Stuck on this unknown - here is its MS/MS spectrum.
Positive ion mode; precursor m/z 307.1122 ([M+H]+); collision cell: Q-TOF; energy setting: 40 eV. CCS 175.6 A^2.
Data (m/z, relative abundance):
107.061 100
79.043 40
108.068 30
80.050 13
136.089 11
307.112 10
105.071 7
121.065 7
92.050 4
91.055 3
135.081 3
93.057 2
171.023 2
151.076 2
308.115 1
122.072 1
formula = C15H18N2O3S
smiles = COc1ccc(S(=O)(=O)NCc2cccnc2)c(C)c1C
